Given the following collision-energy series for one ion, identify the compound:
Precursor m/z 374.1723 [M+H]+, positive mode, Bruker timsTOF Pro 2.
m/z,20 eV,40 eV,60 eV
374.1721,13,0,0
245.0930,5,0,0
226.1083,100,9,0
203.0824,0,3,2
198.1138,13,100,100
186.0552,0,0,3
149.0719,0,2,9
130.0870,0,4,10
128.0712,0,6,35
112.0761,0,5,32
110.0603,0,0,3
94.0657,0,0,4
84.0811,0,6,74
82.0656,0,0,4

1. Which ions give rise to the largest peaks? 198.1138 C10H16NO3+, 128.0712 C6H10NO2+, 112.0761 C6H10NO+, 84.0811 C5H10N+
2. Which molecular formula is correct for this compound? C19H23N3O5
3. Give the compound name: 1-{4-[3-(4-methoxyphenyl)-1,2,4-oxadiazol-5-yl]butanoyl}piperidine-3-carboxylic acid
4. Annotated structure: COc1ccc(-c2noc(CCCC(=O)N3CCCC(C(=O)O)C3)n2)cc1
